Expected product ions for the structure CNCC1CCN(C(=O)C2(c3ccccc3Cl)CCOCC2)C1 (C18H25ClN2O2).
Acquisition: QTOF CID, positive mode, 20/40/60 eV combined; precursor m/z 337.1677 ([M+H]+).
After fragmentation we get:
high (>30%): 125.0159	195.0580	337.1682
mid (5-30%): 103.0546	115.0549	116.0621	129.0704	130.0782	139.0318	141.0707	142.0781	151.0318	165.0472	177.0474
low (<5%): 128.0632	138.9953
